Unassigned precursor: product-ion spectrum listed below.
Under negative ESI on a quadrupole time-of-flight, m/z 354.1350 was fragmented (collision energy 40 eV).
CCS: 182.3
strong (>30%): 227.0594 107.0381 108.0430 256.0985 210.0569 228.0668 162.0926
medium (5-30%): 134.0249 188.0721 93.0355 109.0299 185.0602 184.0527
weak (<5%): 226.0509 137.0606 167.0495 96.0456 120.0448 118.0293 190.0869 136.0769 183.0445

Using [M-H]-, the arithmetic 354.1350 + 1.0073 gives 355.1423 Da for M.
My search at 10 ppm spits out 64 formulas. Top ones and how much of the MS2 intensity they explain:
C20H21NO5 +0.9 ppm, 100%
C13H21N7O3S -1.1 ppm, 99%
C13H18FN7O4 +5.2 ppm, 99%
C18H18FN5O2 -6.1 ppm, 100%
C9H20F2N9O2P -6.4 ppm, 100%
Result: C20H21NO5 (+0.9 ppm, RDBE 11). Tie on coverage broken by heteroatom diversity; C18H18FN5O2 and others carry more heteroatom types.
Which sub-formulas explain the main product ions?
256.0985 C15H14NO3-, loss of C5H6O2
228.0668 C13H10NO3-, loss of C7H10O2
227.0594 C13H9NO3-, loss of C7H11O2
210.0569 C13H8NO2-, loss of C7H12O3
162.0926 C10H12NO-, loss of C10H8O4
134.0249 C7H4NO2-, loss of C13H16O3
107.0381 C6H5NO-, loss of C14H15O4
With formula C20H21NO5, the structure that explains the spectrum is CCOc1ccccc1Oc1ccccc1C(=O)N1CCC(C(=O)O)C1.
